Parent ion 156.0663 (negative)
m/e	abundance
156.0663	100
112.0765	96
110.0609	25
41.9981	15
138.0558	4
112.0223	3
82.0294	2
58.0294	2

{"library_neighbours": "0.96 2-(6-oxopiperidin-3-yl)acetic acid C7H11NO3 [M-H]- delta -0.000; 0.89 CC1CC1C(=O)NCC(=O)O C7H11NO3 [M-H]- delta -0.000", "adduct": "[M-H]-", "neutral_mass": "157.0739", "candidate_formulas": "C7H11NO3 (-2.0 ppm)", "formula": "C7H11NO3", "smiles": "O=C(O)CCC1CCC(=O)N1", "instrument": "Orbitrap ID-X", "collision_energy": "NCE 20%"}
